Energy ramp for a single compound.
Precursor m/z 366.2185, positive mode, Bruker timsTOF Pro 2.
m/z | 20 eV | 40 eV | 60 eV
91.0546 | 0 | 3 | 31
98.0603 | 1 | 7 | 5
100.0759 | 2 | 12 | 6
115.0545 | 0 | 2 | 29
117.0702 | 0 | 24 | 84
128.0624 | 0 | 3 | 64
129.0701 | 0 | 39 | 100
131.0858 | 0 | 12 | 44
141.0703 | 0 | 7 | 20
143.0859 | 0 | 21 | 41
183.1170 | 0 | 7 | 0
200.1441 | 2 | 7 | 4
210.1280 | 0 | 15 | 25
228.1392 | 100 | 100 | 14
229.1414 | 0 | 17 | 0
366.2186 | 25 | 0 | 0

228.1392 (C15H18NO+) rules the low-energy spectrum, and 129.0701 (C10H9+) rules the high-energy one.
{"adduct": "[M+H]+", "fragments": "228.1392 C15H18NO+, 210.1280 C15H16N+, 143.0859 C11H11+, 141.0703 C11H9+, 131.0858 C10H11+, 129.0701 C10H9+, 128.0624 C10H8+, 117.0702 C9H9+", "formula": "C22H27N3O2", "smiles": "Cc1noc(C2CC2)c1NC(=O)N1CCCC1C1CCCc2ccccc21"}
